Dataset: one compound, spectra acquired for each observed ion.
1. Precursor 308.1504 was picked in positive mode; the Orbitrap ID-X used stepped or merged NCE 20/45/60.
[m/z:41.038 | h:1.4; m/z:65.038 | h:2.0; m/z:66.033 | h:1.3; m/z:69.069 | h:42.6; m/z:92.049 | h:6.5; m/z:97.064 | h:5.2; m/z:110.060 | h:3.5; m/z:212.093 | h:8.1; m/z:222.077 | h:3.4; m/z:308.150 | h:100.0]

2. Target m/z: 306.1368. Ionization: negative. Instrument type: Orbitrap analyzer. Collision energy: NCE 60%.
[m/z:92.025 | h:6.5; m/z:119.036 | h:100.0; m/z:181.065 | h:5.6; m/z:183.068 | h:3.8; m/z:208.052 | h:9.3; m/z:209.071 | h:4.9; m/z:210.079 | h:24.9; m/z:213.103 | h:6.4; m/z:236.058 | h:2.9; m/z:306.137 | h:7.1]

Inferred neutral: 307.1431 from 308.1504 as [M+H]+; 307.1441 from 306.1368 as [M-H]-
{"formula": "C17H17N5O", "fragments": "from the [M-H]- precursor, 210.079 C11H8N5-; 209.071 C11H7N5-; 119.036 C5H3N4-", "smiles": "O=C(Nc1cccc(-c2ccc3nncn3n2)c1)C1CCCC1"}
